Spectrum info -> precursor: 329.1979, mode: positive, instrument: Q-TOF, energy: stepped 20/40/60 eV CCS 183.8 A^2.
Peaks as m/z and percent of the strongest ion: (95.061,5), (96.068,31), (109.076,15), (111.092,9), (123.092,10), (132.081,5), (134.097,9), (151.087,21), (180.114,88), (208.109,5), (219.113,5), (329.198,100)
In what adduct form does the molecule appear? [M+H]+. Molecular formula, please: C18H24N4O2. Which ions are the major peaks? 180.114 C9H14N3O+, 151.087 C8H11N2O+, 123.092 C7H11N2+, 109.076 C6H9N2+, 96.068 C5H8N2+. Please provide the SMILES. c1cc(C)c(NC(=O)CNC(=O)Cn2ccnc2C(C)C)c(C)c1.
